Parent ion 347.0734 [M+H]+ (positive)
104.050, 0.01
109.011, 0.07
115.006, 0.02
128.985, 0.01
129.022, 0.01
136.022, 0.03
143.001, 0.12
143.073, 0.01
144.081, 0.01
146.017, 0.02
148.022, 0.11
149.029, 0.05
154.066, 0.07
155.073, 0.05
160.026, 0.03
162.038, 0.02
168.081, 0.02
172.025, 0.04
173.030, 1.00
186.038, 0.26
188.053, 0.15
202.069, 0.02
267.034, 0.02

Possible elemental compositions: C16H15ClN4OS (+1.8 ppm), C14H14N6OS2 (-2.7 ppm), C8H13F3N6O4S (-2.8 ppm); 119 CHNOPSFCl formulas within 10 ppm. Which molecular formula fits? C16H15ClN4OS. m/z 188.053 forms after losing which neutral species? C5H6ClN3O. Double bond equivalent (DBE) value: 11. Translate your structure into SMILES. c1ccc2sc(C3CCCN3c3nc(OC)ncc3Cl)nc2c1. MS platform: Bruker timsTOF Pro 2. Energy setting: 60 eV. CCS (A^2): 174.3.
